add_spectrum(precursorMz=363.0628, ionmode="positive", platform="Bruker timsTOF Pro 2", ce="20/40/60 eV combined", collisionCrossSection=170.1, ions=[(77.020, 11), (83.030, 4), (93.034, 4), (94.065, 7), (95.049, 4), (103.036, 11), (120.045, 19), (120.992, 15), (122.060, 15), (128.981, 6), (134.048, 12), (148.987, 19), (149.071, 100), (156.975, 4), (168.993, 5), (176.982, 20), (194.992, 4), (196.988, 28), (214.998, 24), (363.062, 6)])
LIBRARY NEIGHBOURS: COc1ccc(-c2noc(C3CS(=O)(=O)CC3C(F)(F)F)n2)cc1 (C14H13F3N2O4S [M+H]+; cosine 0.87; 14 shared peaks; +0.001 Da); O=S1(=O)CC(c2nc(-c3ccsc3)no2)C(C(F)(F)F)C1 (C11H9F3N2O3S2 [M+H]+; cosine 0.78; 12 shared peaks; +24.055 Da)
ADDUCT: [M+H]+
CANDIDATE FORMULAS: C10H19ClN2O8S (+1.3 ppm), C14H13F3N2O4S (+2.0 ppm), C11H17ClF6O2S (+3.7 ppm), C13H11FN8S2 (+6.4 ppm); 161 CHNOPSFCl formulas within 10 ppm
FORMULA: C14H13F3N2O4S
PRECURSOR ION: C14H14F3N2O4S+
FRAGMENTS: 149.071 C8H9N2O+; 134.048 C7H6N2O+; 103.036 C5H5F2+; 95.049 C6H7O+; 93.034 C6H5O+; 77.020 C3H3F2+
GROUPS: sulfone, methoxy, benzene ring, trifluoromethyl
SMILES: COc1ccccc1-c1noc(C2CS(=O)(=O)CC2C(F)(F)F)n1
